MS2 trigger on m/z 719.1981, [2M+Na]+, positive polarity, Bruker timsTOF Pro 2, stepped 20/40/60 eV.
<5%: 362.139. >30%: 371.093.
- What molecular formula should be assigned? C16H14F2N4O3
